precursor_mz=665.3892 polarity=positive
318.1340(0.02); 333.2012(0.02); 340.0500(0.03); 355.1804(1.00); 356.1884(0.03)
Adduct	[2M+H]+
Formula	C16H26F2N2O3
Precursor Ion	C32H53F4N4O6+
Instrument	Bruker timsTOF Pro 2
Collision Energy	20 eV
Ccs	238.1
